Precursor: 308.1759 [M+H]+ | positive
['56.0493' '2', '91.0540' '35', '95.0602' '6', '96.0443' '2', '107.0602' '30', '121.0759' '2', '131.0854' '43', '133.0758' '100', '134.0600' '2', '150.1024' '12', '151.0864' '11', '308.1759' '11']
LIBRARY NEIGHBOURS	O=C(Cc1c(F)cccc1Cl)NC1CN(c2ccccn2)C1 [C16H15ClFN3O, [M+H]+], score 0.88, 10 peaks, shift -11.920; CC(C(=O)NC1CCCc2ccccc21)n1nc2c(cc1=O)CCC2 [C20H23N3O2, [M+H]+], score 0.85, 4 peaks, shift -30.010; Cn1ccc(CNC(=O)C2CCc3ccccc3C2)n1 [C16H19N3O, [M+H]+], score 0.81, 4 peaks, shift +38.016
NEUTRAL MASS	307.1685
CANDIDATE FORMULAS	C19H21N3O (+0.5 ppm), C11H22F5N3O (+1.0 ppm), C11H25N5O3S (+2.6 ppm), C16H22FN3O2 (-3.2 ppm), C17H26NO2P (-4.9 ppm); 8 CHNOPSFCl formulas within 5 ppm
FORMULA	C19H21N3O
FRAGMENTS	150.1024 C8H12N3+; 133.0758 C8H9N2+; 131.0854 C10H11+; 107.0602 C6H7N2+; 91.0540 C7H7+
SMILES	O=C(NC1CN(c2ccccn2)C1)C1CCCc2ccccc21
NAME	N-[1-(pyridin-2-yl)azetidin-3-yl]-1,2,3,4-tetrahydronaphthalene-1-carboxamide
INSTRUMENT	Orbitrap ID-X
COLLISION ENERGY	NCE 45
